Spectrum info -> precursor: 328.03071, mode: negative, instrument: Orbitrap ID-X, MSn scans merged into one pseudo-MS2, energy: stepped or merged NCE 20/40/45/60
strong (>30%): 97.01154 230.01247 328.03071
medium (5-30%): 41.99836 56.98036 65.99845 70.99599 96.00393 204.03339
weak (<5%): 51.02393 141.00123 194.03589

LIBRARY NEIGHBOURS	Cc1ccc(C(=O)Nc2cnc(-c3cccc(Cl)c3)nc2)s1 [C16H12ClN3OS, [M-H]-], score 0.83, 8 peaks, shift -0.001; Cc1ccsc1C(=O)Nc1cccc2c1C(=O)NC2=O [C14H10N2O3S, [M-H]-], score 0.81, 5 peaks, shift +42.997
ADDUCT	[M-H]-
FORMULA	C16H12ClN3OS
FRAGMENTS	230.01247 C11H5ClN3O-; 204.03339 C10H7ClN3-; 97.01154 C5H5S-; 96.00393 C5H4S-; 41.99836 CNO-
SMILES	Cc1ccsc1C(=O)Nc1cnc(-c2ccc(Cl)cc2)nc1
